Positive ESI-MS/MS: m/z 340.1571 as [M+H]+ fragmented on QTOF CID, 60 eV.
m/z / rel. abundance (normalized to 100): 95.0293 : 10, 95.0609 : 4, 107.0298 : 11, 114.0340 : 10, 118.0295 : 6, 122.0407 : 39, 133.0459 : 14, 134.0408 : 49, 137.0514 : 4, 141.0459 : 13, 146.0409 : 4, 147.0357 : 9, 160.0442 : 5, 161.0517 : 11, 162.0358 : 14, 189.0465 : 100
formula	C18H18FN5O
smiles	Cn1cc(C2CCCN2C(=O)c2cnn(-c3ccccc3F)c2)cn1
name	4-{1-[1-(2-fluorophenyl)-1H-pyrazole-4-carbonyl]pyrrolidin-2-yl}-1-methyl-1H-pyrazole
